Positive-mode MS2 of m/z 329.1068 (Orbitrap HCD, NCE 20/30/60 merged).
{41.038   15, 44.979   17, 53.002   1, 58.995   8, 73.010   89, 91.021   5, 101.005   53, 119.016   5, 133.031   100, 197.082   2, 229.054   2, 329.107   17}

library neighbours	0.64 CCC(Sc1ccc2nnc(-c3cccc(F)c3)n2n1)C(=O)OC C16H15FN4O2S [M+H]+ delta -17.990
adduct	[M+H]+
formula	C16H16N4O2S
fragments	133.031 C5H9O2S+, 101.005 C4H5OS+, 73.010 C3H5S+, 58.995 C2H3S+, 41.038 C3H5+
groups	ester, methoxy, thioether, benzene ring
smiles	COC(=O)CC(C)Sc1ccc2nnc(-c3ccccc3)n2n1
